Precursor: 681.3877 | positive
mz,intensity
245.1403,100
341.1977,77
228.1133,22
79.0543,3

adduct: [2M+H]+
formula: C19H24N4O2
fragments: 341.1977 C19H25N4O2+; 245.1403 C13H17N4O+; 228.1133 C13H14N3O+
smiles: Cc1nc(C(=O)NC2C=CC(CO)C2)nn1-c1ccccc1C(C)C
instrument: Bruker timsTOF Pro 2
collision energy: stepped 20/40/60 eV
ccs: 269.1
